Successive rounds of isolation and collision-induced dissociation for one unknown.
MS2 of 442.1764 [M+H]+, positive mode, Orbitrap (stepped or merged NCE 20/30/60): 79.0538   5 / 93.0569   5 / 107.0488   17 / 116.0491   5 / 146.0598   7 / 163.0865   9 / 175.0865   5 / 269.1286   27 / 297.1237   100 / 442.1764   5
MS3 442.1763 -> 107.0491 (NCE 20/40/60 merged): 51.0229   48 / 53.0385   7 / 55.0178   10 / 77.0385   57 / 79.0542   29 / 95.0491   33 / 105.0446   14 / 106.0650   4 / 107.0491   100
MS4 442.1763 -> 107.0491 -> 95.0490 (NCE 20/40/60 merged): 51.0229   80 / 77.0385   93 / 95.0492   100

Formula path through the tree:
C26H24N3O4+ -(C19H17N3O3)-> C7H7O+ -(C)-> C6H7O+
Candidate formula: C26H23N3O4. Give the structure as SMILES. COc1ccc(C=NNC(=O)COc2ccccc2)cc1COc1cccc2cccnc12. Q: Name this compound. N'-{4-methoxy-3-[(8-quinolinyloxy)methyl]benzylidene}-2-phenoxyacetohydrazide.
